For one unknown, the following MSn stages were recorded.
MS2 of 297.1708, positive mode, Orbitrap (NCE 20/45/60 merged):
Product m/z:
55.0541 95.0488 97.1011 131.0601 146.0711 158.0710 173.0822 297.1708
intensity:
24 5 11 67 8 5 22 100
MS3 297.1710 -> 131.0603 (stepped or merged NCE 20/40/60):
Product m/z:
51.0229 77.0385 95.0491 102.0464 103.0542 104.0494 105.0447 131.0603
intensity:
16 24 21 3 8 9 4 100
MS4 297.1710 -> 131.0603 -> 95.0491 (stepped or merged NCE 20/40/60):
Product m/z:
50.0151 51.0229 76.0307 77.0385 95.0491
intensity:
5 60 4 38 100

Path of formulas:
C17H21N4O+ -(C9H14N2O)-> C8H7N2+
ADDUCT: [M+H]+
FORMULA: C17H20N4O
SMILES: CC1(C)CCCC1c1nc(Cc2ccc3cn[nH]c3c2)no1
